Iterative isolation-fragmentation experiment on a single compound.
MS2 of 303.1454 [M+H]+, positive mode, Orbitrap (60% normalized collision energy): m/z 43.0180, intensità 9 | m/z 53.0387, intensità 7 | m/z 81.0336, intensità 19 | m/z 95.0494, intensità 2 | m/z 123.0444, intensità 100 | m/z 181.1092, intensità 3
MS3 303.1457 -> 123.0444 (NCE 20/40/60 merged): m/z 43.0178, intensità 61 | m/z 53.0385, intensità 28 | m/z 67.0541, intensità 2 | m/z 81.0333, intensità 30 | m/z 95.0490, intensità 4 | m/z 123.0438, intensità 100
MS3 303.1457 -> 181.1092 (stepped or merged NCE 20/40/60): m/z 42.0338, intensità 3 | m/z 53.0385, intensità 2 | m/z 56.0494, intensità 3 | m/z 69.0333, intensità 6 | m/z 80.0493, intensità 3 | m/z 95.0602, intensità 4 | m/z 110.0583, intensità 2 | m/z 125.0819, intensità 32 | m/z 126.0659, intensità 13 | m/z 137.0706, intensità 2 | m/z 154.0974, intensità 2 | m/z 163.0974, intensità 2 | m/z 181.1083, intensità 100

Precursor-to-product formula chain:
C15H19N4O3+ -(C8H12N4O)-> C7H7O2+
C15H19N4O3+ -(C7H6O2)-> C8H13N4O+
Formula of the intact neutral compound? C15H18N4O3. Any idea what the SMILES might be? Cc1cc(C(=O)Nc2nn(C)c3c2CC(C)C(=O)N3)c(C)o1.
